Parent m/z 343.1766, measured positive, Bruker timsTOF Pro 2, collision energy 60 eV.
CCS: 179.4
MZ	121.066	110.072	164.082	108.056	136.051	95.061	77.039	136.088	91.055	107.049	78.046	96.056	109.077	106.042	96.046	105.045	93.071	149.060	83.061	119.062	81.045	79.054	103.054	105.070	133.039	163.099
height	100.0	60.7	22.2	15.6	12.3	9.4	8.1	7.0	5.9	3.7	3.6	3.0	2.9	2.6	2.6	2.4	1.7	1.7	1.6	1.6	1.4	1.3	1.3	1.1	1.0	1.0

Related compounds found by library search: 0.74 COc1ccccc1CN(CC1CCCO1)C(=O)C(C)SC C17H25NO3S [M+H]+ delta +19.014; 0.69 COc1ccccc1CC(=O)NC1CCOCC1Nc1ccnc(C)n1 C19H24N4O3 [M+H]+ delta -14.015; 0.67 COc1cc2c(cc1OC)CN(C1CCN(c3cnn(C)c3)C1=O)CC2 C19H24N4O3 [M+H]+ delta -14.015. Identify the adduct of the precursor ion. [M+H]+. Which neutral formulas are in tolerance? C18H22N4O3 (+0.4 ppm), C16H24F2N4S (+1.0 ppm), C13H23ClN8O (+2.9 ppm), C15H26N4O3S (-9.5 ppm); 48 CHNOPSFCl formulas within 10 ppm. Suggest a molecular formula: C18H22N4O3. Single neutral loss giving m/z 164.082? C10H13NO2. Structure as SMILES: COc1ccc(CCC(=O)NC2CCN(c3cnn(C)c3)C2=O)cc1.
